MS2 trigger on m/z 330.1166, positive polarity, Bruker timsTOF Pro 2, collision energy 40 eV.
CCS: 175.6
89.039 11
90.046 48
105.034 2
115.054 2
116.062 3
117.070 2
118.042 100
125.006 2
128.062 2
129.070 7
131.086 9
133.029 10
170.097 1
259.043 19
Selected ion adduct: [M+H]+
Give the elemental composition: C18H19NO3S
What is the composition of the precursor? C18H20NO3S+
Product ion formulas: 259.043 C14H11O3S+, 118.042 C8H6O+, 90.046 C7H6+, 89.039 C7H5+
How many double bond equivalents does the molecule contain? 10
Annotation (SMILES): CN(C(=O)c1cccc(CS(=O)(=O)c2ccccc2)c1)C1CC1
Name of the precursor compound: 3-[(benzenesulfonyl)methyl]-N-cyclopropyl-N-methylbenzamide
